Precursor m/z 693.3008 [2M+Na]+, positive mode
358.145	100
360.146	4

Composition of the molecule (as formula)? C18H25NO3S. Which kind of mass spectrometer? Bruker timsTOF Pro 2. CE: 60 eV. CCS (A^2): 255.7.
